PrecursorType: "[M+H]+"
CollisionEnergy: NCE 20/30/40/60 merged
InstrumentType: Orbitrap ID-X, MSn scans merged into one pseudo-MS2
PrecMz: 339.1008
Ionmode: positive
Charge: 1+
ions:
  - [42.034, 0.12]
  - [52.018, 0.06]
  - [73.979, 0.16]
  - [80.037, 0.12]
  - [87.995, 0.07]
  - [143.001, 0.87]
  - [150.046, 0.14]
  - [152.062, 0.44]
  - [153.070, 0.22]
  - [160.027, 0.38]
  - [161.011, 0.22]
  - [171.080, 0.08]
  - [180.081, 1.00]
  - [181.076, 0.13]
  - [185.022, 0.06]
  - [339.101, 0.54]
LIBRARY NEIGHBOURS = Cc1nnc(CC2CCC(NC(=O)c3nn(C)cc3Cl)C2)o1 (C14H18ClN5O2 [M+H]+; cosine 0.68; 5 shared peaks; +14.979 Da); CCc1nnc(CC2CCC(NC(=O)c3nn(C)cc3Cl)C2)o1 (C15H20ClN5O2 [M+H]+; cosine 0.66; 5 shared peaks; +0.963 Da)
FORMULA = C18H15ClN4O
PRECURSOR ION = C18H16ClN4O+
FRAGMENTS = 180.081 C13H10N+; 152.062 C12H8+; 143.001 C5H4ClN2O+
RDBE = 13
SMILES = Cn1cc(Cl)c(C(=O)NN=Cc2ccc3c4c(cccc24)CC3)n1
